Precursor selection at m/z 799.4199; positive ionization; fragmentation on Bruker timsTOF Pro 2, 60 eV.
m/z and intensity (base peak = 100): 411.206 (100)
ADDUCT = [2M+Na]+
NEUTRAL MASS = 388.2151
FORMULA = C25H28N2O2
